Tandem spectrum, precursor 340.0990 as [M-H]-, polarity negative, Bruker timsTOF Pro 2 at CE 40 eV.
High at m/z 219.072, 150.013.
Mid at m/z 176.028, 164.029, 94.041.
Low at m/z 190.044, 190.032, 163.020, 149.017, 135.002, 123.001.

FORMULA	C15H15N7OS
SMILES	O=C(Nc1ccncn1)N1CCN(c2ncnc3sccc23)CC1
